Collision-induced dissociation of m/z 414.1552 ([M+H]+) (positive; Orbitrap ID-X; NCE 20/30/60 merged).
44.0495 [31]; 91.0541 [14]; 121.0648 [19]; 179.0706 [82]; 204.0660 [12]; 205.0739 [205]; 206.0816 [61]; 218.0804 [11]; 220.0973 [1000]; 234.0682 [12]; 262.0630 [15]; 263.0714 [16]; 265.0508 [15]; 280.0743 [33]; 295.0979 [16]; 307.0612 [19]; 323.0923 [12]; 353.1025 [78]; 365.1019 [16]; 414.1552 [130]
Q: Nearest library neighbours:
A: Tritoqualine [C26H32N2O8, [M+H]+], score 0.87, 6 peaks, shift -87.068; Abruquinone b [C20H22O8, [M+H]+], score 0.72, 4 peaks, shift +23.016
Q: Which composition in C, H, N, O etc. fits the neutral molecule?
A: C22H23NO7
Q: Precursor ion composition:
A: C22H24NO7+
Q: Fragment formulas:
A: 353.1025 C20H17O6+; 220.0973 C12H14NO3+; 206.0816 C11H12NO3+; 205.0739 C11H11NO3+; 179.0706 C10H11O3+
Q: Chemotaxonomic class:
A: Phthalide isoquinolines
Q: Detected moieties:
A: lactone, methoxy, tertiary amine, benzene ring
Q: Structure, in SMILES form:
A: c12cc3c(c(OC)c1OCO2)C(C1OC(=O)c2c1ccc(OC)c2OC)N(C)CC3
Q: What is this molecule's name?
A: noscapine
Q: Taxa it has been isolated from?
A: Papaver somniferum, Papaver rhoeas, Papaver guerlekense and 10 more
